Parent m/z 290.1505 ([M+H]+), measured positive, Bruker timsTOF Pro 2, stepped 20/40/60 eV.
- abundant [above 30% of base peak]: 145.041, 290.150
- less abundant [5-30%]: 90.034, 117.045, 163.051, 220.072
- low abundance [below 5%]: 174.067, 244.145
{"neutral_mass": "289.1426", "formula": "C15H19N3O3", "smiles": "CC(C)(C)CN(CC(=O)O)C(=O)c1cn2ccccc2n1", "name": "2-[N-(2,2-dimethylpropyl)-1-{imidazo[1,2-a]pyridin-2-yl}formamido]acetic acid"}
